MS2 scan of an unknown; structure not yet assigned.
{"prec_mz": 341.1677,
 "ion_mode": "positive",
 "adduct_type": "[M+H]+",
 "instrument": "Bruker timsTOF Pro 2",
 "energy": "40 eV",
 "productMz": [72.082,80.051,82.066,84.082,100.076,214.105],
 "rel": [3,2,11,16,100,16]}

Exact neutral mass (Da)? 340.1598
Any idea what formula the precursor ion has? C17H23F2N2O3+
List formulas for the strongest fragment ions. 214.105 C11H14F2NO+; 100.076 C5H10NO+; 84.082 C5H10N+; 82.066 C5H8N+; 72.082 C4H10N+
Fragment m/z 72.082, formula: C4H10N+
From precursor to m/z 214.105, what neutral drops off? C6H9NO2
What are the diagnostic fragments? 84.082 = tetrahydropyridinium (piperidine type)
State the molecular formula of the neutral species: C17H22F2N2O3
double_bond_equivalents: 7
Which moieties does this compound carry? amide; secondary amine; benzene ring; piperidine; morpholine; aryl fluoride
Compound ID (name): (2R,3S)-3-[4-(2,4-difluorophenoxy)piperidine-1-carbonyl]-2-methylmorpholine
Tentative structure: CC1OCCNC1C(=O)N1CCC(Oc2ccc(F)cc2F)CC1
